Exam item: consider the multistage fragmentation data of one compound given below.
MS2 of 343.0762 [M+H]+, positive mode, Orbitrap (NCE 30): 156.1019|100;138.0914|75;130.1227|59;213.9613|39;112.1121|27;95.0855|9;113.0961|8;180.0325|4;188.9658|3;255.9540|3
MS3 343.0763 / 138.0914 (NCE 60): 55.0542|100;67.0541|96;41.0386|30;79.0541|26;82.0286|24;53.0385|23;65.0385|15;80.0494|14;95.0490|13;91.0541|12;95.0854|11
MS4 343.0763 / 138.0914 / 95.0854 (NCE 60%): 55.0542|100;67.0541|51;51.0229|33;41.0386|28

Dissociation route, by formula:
C13H20BrN4O2+, minus C5H8BrN3O gives C8H12NO+, minus CHNO gives C7H11+
Formula	C13H19BrN4O2
Smiles	CC1(C)CN(C(=O)NCc2ncc(Br)cn2)CCC1O
